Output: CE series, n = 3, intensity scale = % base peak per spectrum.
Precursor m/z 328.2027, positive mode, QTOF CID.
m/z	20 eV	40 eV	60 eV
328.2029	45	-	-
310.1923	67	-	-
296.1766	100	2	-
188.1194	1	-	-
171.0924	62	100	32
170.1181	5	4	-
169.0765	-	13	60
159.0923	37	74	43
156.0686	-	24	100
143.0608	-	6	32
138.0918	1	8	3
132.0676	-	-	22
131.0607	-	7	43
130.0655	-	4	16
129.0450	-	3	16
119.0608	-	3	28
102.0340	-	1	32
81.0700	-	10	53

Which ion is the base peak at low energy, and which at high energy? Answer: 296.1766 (C18H22N3O+) and 156.0686 (C10H8N2+), respectively.
{"adduct": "[M+H]+", "fragments": "310.1923 C19H24N3O+; 296.1766 C18H22N3O+; 171.0924 C11H11N2+; 169.0765 C11H9N2+; 159.0923 C10H11N2+; 156.0686 C10H8N2+; 143.0608 C9H7N2+; 132.0676 C8H8N2+", "formula": "C19H25N3O2", "smiles": "c1ccc2nc(CNC3CCC(C(=O)OC)CC3)n(C3CC3)c2c1", "name": "methyl 4-{[(1-cyclopropyl-1H-1,3-benzodiazol-2-yl)methyl]amino}cyclohexane-1-carboxylate"}
